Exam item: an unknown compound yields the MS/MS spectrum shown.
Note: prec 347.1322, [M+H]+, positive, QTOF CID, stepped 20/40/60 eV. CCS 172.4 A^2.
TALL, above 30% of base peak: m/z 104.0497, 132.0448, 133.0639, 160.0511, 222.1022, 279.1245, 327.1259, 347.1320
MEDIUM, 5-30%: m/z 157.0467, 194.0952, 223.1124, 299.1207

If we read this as [M+H]+, the neutral should be 347.1322 - 1.0073 = 346.1249 Da.
Taking C17H16F2N4O2 from the 79 candidates at 10 ppm (+2.3 ppm error, RDBE 11).
Peak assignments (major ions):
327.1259 C17H16FN4O2+, loss of hydrogen fluoride (FH)
279.1245 C16H15N4O+, loss of CH2F2O
160.0511 C8H6N3O+, loss of C9H11F2NO
157.0467 C8H7F2O+, loss of C9H10N4O
133.0639 C9H9O+, loss of C8H8F2N4O
132.0448 C8H6NO+, loss of C9H11F2N3O
104.0497 C7H6N+, loss of C10H11F2N3O2
Which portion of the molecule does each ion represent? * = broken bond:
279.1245 *c1cccc(CN(C)C(=O)c2ccc3c(c2)nnn3C)c1
160.0511 *C(=O)c1ccc2c(c1)nnn2C
157.0467 *Cc1cccc(OC(F)F)c1
132.0448 *Oc1cccc(CN(*)C)c1
Solution: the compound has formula C17H16F2N4O2 and SMILES CN(Cc1cccc(OC(F)F)c1)C(=O)c1ccc2c(c1)nnn2C.
